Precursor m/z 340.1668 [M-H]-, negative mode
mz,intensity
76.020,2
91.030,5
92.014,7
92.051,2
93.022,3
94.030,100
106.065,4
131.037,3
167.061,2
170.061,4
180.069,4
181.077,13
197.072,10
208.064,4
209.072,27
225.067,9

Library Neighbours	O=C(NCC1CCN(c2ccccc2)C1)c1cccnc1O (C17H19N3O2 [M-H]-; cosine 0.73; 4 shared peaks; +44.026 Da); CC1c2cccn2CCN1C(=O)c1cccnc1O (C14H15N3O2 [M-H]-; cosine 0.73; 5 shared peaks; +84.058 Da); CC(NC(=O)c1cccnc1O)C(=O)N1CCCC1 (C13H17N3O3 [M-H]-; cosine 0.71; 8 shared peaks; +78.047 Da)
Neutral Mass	341.1739
Formula	C19H23N3O3
Fragments	225.067 C13H9N2O2-; 209.072 C13H9N2O-; 197.072 C12H9N2O-; 181.077 C12H9N2-; 170.061 C11H8NO-; 94.030 C5H4NO-; 92.014 C5H2NO-; 91.030 C5H3N2-
Groups	amide; tertiary amine; benzene ring; pyridine; morpholine
Smiles	CC1CN(Cc2ccccc2NC(=O)c2cccnc2O)CC(C)O1
Name	N-{2-[(2,6-dimethylmorpholin-4-yl)methyl]phenyl}-2-hydroxypyridine-3-carboxamide
Instrument	Bruker timsTOF Pro 2
Collision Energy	60 eV
Ccs	182.4
